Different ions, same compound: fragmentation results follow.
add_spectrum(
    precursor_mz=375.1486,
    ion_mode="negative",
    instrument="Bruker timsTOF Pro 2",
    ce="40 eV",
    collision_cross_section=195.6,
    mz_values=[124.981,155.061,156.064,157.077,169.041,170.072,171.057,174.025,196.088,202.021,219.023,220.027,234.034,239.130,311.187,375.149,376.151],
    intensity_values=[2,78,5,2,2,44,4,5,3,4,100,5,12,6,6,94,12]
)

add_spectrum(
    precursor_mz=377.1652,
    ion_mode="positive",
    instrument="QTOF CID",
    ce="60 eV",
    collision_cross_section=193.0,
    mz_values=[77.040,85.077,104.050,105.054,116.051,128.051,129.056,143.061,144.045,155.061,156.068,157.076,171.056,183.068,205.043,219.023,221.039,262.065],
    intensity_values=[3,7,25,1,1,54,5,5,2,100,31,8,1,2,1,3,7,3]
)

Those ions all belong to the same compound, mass 376.1559 from 375.1486 as [M-H]-, 376.1579 from 377.1652 as [M+H]+.
- Elemental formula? C18H24N4O3S
- Key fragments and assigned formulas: from the [M+H]+ precursor, 155.061 C10H7N2+; 85.077 C4H9N2+
- Structure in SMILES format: CC1(C)COCCN1CCNS(=O)(=O)c1cnc(-c2ccccc2)nc1
- Known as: N-[2-(3,3-dimethylmorpholin-4-yl)ethyl]-2-phenylpyrimidine-5-sulfonamide
